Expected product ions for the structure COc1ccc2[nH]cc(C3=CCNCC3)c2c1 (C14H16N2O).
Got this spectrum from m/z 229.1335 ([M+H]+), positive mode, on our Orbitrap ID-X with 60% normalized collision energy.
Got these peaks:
185.0837 46 C12H11NO+
170.0602 54 C11H8NO+
169.0887 35 C12H11N+
168.0809 60 C12H10N+
158.0726 24
157.0886 45 C11H11N+
154.0651 100 C11H8N+
131.0728 36 C9H9N+
